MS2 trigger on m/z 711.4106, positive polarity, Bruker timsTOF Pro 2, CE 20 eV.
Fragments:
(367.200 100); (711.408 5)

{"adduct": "[2M+Na]+", "formula": "C20H28N2O3", "precursor_ion": "C40H56N4NaO6+"}
